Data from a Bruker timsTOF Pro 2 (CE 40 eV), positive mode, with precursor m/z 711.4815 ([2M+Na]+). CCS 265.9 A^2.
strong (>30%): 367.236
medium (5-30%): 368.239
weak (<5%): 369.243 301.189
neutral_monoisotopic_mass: 344.2464. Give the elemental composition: C21H32N2O2. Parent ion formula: C42H64N4NaO4+. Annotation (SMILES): CC(C)N(CC1CC2C=CC1C2)C(=O)C1CCN(C(=O)C2CC2)CC1.
